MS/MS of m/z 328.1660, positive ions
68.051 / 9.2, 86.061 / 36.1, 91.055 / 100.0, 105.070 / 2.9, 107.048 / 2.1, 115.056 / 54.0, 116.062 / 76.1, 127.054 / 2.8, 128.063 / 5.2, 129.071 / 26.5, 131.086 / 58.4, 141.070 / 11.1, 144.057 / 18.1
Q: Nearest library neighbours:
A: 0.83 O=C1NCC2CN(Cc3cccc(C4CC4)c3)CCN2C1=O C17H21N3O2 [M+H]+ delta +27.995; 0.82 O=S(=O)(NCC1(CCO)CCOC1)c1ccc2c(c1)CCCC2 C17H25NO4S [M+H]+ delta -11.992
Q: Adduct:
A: [M+H]+
Q: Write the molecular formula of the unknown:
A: C18H21N3O3
Q: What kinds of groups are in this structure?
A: amide; alcohol; benzene ring; pyrrolidine
Q: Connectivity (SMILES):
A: Cc1ccc(C=CCC(=O)N2CC(O)CC2c2nc(C)no2)cc1
Q: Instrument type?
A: Bruker timsTOF Pro 2
Q: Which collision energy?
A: 60 eV
Q: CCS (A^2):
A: 181.1
